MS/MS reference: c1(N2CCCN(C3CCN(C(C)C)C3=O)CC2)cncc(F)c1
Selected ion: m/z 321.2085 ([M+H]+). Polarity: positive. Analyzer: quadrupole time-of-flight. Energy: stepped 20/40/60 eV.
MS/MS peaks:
- Abundant: 321.2091 [C17H26FN4O+]
- Less abundant: 222.1404 [C12H17FN3+], 125.0512 [C6H6FN2+], 153.0825 [C8H10FN2+], 86.0966 [C5H12N+], 183.1490 [C10H19N2O+], 72.0811 [C4H10N+], 84.0810 [C5H10N+]
- Low abundance: 96.0244 [C5H3FN+], 139.0668 [C7H8FN2+], 151.0668 [C8H8FN2+], 165.0823 [C9H10FN2+]
Collision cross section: 173.8
